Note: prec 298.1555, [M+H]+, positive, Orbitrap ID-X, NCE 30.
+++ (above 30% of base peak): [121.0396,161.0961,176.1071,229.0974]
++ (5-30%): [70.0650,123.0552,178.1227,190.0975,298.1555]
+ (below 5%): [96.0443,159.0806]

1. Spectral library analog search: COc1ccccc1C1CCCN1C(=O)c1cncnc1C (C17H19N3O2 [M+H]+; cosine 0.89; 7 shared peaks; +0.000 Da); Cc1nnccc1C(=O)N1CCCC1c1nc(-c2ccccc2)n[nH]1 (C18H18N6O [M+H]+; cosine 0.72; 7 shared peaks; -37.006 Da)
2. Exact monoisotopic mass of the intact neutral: 297.1477
3. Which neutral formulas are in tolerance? C8H21FN7O2P (+1.3 ppm), C17H19N3O2 (+1.7 ppm), C14H23ClF3N (+3.7 ppm), C16H24ClNO2 (-4.5 ppm), C12H20ClN7 (+4.6 ppm); 12 CHNOPSFCl formulas within 5 ppm
4. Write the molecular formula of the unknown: C17H19N3O2
5. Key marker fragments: 70.0650 = pyrrolinium (proline/pyrrolidine immonium)
6. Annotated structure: COc1ccc(C2CCCN2C(=O)c2cncnc2C)cc1
